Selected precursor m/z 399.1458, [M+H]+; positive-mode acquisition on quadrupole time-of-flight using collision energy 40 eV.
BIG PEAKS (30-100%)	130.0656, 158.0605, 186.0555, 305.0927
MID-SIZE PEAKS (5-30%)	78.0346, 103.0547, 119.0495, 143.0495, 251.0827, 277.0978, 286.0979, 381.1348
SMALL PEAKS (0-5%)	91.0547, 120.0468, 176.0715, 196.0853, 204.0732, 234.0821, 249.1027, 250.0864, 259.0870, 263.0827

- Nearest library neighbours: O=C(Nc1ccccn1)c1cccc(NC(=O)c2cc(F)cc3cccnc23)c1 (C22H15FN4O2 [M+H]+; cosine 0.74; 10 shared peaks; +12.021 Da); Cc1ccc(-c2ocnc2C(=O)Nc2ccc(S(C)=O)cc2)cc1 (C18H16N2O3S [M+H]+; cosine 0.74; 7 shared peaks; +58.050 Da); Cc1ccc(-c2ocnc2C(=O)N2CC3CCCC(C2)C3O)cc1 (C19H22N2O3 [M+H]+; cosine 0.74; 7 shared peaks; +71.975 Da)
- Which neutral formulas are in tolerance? C17H23ClF4N2O2 (+0.3 ppm), C23H18N4O3 (+1.6 ppm), C16H23N4O6P (+7.5 ppm), C17H23FN4O4S (-9.7 ppm); 153 CHNOPSFCl formulas within 10 ppm
- What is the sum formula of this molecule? C23H18N4O3
- Notes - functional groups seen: amide, benzene ring, pyridine
- Structure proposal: Cc1ccc(-c2ocnc2C(=O)Nc2cccc(C(=O)Nc3ccccn3)c2)cc1
